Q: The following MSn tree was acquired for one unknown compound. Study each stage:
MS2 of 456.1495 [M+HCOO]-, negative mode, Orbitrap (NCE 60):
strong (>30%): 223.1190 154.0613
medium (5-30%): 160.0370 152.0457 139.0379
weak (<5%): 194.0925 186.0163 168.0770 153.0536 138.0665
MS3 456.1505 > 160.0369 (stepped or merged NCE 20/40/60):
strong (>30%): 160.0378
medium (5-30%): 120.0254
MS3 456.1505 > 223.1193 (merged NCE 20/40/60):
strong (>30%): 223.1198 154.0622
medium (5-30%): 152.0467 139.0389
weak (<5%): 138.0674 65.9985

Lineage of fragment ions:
C19H21F3N5O5- -(C9H6F3NO3)-> C10H15N4O2-
Question: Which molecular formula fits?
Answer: C18H20F3N5O3
Question: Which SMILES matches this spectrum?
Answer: N(C(=O)N1CCN(c2cc(OC)nc(OC)n2)CC1)c1cccc(C(F)(F)F)c1
